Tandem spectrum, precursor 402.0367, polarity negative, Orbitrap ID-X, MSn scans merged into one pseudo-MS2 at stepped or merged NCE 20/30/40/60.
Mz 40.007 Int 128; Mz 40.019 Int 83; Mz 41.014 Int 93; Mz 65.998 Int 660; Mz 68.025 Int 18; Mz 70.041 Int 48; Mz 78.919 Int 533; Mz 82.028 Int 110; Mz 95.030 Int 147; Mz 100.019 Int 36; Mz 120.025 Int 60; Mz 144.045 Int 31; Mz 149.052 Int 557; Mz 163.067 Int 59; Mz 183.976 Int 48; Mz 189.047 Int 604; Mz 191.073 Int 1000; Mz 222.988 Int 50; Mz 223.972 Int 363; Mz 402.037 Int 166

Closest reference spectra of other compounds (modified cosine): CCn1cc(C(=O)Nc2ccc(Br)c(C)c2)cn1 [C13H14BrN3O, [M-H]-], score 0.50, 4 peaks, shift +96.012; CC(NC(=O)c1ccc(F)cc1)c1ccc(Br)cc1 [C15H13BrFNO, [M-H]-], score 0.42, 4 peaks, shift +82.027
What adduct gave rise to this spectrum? [M-H]-
Neutral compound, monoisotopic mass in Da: 403.0444
Which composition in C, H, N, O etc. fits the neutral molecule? C17H15BrFN5O
Identify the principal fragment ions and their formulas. 191.073 C9H8FN4-; 189.047 C10H6FN2O-; 183.976 C7H7BrN-; 95.030 C6H4F-; 82.028 C2H2N4-; 78.919 Br-
Inferred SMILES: Cc1ccc(NC(=O)c2nnn(Cc3ccc(F)cc3)c2N)c(Br)c1
